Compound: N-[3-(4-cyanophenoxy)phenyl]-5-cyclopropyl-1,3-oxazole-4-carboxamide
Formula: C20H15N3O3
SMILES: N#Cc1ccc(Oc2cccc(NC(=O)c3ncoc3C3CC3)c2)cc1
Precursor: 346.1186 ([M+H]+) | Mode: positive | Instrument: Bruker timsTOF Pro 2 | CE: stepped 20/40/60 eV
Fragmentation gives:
major, > 30 %:
136.0400 [C7H6NO2+]; 108.0451 [C6H6NO+]
moderate, 5–30 %:
80.0504 [C5H6N+]
minor, ≤ 5 %:
346.1199 [C20H16N3O3+]; 94.0296 [C5H4NO+]; 69.0344
